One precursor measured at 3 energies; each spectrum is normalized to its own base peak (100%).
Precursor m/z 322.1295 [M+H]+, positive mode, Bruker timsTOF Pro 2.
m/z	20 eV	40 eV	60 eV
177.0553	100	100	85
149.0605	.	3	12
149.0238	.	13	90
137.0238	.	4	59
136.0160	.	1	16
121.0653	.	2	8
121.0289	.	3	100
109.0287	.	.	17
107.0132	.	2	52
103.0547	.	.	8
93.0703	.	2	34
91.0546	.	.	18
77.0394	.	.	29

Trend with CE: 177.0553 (C10H9O3+) dominant early, 121.0289 (C7H5O2+) dominant late.
Question: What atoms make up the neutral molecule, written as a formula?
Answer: C16H19NO6
Question: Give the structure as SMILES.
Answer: C1OCCN(C(=O)c2ccc3c(c2)OCCCO3)C1CC(=O)O
